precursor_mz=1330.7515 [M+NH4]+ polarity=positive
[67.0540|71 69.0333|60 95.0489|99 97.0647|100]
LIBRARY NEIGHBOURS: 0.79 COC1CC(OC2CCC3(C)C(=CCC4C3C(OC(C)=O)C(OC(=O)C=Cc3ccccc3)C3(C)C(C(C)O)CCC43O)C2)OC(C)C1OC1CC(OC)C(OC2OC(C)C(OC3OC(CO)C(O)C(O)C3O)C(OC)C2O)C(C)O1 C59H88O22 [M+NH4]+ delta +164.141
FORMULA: C67H108O25
PRECURSOR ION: C67H112NO25+
FRAGMENTS: 97.0647 C6H9O+; 95.0489 C6H7O+; 69.0333 C4H5O+; 67.0540 C5H7+
SMILES: CC=C(C)C(=O)OC1CC2C(CC=C3CC(OC4CC(OC)C(OC5CC(OC)C(OC6CC(OC)C(OC7CC(OC)C(OC8CC(OC)C(OC9OC(CO)C(O)C(O)C9O)C(C)O8)C(C)O7)C(C)O6)C(C)O5)C(C)O4)CCC32C)C2(O)CCC(C(C)=O)C12C
INSTRUMENT: Orbitrap ID-X
COLLISION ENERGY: 60% (normalized)
